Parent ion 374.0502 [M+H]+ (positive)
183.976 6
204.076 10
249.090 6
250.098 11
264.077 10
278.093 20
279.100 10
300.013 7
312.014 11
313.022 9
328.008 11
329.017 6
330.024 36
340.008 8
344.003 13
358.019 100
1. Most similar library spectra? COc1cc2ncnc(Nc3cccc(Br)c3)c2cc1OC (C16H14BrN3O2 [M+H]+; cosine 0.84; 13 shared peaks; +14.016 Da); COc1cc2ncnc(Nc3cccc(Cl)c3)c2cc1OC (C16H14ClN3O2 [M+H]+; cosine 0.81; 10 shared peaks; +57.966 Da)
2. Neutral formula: C17H16BrN3O2
3. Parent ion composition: C17H17BrN3O2+
4. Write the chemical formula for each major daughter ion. 358.019 C16H13BrN3O2+, 344.003 C15H11BrN3O2+, 330.024 C15H13BrN3O+, 328.008 C15H11BrN3O+, 278.093 C16H12N3O2+
5. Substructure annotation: methoxy, aniline nitrogen, benzene ring, pyrimidine, aryl bromide
6. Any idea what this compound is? EBE-A22
7. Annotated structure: COc1cc2ncnc(N(C)c3cccc(Br)c3)c2cc1OC
8. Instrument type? Orbitrap ID-X
9. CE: NCE 60%
